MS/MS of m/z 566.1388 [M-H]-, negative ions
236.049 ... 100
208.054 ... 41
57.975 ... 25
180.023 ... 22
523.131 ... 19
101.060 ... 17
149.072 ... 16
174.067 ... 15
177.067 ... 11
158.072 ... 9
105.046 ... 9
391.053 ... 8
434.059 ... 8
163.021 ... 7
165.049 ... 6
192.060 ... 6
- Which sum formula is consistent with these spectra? C23H29N5O8S2
- Top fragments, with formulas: 523.131 C22H27N4O7S2-; 208.054 C9H10N3OS-; 180.023 C7H6N3OS-; 101.060 C5H9O2-; 57.975 CNS-
- Which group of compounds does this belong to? Lactams / Beta lactams
- Deduced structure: CCC=C(C(=O)NC1C(=O)N2C(C(=O)OCOC(=O)C(C)(C)C)=C(COC(N)=O)CSC12)c1csc(N)n1
- Title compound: Cefcapene pivoxil
- Instrument: Orbitrap ID-X, MSn scans merged into one pseudo-MS2
- Which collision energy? NCE 15/20/40/60 merged
